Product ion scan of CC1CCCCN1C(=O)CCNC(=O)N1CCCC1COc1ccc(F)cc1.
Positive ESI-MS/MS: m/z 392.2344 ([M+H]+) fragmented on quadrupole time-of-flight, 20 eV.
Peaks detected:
m/z|intensité|attribution
100.113|22|C6H14N+
196.114|1000|C11H15FNO+
197.129|774|C10H17N2O2+
222.093|62|C12H13FNO2+
251.120|28|C13H16FN2O2+
293.130|758|C15H18FN2O3+
392.235|632|C21H31FN3O3+
Ion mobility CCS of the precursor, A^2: 196.1
